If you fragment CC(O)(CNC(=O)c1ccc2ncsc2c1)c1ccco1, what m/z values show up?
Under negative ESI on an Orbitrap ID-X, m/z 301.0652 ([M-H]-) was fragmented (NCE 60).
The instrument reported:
BEGIN PEAKS
41.0028; 0.030 C2HO-
41.9980; 0.120 CNO-
49.0078; 0.035 C4H-
67.0183; 0.147 C4H3O-
70.0292; 0.425 C3H4NO-
98.0241; 0.374 C4H4NO2-
134.0062; 1.000
233.0380; 0.053 C11H9N2O2S-
END PEAKS
